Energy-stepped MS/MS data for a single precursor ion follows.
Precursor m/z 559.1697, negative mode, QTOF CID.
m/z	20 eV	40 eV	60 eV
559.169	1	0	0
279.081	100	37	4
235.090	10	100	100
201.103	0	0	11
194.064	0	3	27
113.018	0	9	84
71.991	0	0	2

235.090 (C12H15N2OS-) becomes the base peak at high energy, while 279.081 (C13H15N2O3S-) holds that role at low energy.
1. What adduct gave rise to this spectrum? [2M-H]-
2. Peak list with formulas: 279.081 C13H15N2O3S-, 235.090 C12H15N2OS-, 113.018 C4H5N2S-
3. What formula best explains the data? C13H16N2O3S
4. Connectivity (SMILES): C(=O)(O)c1csc(CNC(=O)C2CC3CCC2C3)n1
